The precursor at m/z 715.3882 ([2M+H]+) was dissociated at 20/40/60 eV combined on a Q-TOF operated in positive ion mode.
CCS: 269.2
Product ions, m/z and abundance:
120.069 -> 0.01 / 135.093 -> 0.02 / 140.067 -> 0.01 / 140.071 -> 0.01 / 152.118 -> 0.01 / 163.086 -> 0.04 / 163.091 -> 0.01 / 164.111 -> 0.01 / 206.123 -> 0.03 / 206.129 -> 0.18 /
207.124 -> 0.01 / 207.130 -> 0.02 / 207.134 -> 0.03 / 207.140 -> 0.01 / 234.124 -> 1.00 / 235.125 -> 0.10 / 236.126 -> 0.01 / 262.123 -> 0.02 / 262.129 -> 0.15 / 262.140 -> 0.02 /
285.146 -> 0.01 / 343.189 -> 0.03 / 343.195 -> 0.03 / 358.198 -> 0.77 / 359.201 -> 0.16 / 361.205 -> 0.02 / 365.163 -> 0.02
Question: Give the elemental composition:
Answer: C17H23N7O2
Question: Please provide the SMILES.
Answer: CCN1C(=O)CC(C(=O)N2CCn3ncnc3C2)C1c1cnn(C)c1C
